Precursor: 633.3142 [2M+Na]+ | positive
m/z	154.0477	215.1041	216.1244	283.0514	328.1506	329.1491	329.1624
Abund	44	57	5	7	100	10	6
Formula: C17H23NO4
Precursor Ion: C34H46N2NaO8+
Fragments: 328.1506 C17H23NNaO4+; 216.1244 C10H18NO4+; 154.0477 C5H9NNaO3+
Smiles: Cc1ccc(CCCCC(=O)N2CCOCC2C(=O)O)cc1
Name: 4-[5-(4-methylphenyl)pentanoyl]morpholine-3-carboxylic acid
Instrument: Bruker timsTOF Pro 2
Collision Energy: 60 eV
Ccs: 231.9
